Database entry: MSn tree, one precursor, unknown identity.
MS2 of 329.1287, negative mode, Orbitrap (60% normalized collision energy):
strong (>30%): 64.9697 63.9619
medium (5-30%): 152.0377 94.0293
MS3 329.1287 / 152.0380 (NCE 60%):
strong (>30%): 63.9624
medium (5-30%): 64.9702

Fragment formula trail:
C13H21N4O4S-, minus C9H11N3O gives C4H10NO3S-
The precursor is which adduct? [M-H]-. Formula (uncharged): C13H22N4O4S. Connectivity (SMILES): c1ccc(N(C)CC(=O)NC)nc1S(=O)(=O)NCCOCC.
